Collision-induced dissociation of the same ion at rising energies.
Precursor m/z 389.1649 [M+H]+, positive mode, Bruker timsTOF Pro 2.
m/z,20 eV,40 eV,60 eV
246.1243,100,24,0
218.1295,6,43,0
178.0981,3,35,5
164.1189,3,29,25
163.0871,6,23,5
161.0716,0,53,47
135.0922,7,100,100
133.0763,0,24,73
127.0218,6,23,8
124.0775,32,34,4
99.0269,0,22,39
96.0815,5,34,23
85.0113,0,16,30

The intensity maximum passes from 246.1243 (C13H16N3O2+) at low energy to 135.0922 (C8H11N2+) at high energy.
1. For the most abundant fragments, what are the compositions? 246.1243 C13H16N3O2+, 218.1295 C12H16N3O+, 178.0981 C9H12N3O+, 164.1189 C9H14N3+, 163.0871 C9H11N2O+, 161.0716 C9H9N2O+, 135.0922 C8H11N2+, 133.0763 C8H9N2+
2. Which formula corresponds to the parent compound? C19H24N4O3S
3. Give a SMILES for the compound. Cc1c(C2C(C(=O)NC(CO)c3ccsc3)CC(=O)N2C2CC2)cnn1C
